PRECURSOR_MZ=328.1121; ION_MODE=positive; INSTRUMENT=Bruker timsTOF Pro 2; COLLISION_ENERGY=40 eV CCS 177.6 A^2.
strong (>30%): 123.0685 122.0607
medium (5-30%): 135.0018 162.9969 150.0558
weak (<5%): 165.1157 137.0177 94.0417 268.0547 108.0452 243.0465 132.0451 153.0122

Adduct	[M+H]+
Formula	C17H17N3O2S
Groups	amide; benzene ring; pyridine; thiazole
Smiles	CC(C)Oc1ccc(N(C)C(=O)c2nc3cccnc3s2)cc1
